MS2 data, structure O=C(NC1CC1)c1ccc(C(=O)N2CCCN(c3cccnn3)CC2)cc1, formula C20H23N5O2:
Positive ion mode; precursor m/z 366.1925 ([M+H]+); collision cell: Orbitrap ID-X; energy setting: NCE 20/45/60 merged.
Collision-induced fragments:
56.0494 6
104.0255 27
105.0333 27
115.0541 14
117.0571 5
132.0205 14
132.0806 7
133.0646 11
134.0712 5
136.0869 18
145.0521 7
160.0756 53
188.0707 100
281.1400 5
327.1453 17
366.1922 60
